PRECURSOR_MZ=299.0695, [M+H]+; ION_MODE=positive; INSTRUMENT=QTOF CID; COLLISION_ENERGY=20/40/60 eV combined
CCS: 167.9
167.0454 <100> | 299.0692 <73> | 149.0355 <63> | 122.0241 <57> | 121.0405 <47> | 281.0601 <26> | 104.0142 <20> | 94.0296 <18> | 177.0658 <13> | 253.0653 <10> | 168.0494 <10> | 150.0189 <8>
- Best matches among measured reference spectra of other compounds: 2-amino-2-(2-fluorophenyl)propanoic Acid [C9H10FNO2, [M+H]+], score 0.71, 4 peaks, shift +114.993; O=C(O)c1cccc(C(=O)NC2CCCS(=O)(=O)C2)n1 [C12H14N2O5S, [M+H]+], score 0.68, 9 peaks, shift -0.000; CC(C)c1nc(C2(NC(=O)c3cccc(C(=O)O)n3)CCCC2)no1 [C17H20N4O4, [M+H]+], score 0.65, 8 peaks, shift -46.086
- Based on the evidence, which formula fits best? C12H14N2O5S
- Top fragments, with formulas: 281.0601 C12H13N2O4S+; 167.0454 C7H7N2O3+; 149.0355 C7H5N2O2+; 122.0241 C6H4NO2+; 121.0405 C6H5N2O+
- What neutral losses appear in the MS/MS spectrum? H2O (water) to 281.0601
- What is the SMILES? CC1(NC(=O)c2cccc(C(=O)O)n2)CCS(=O)(=O)C1
